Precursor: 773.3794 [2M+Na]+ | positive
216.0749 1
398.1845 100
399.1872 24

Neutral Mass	375.1947
Formula	C23H25N3O2
Rdbe	13
Groups	amide, benzene ring, imidazole
Smiles	n12cc(C(=O)N(Cc3ccccc3)C(C)Cc3ccccc3)nc1COCC2
Instrument	Bruker timsTOF Pro 2
Collision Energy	60 eV
Ccs	278.5
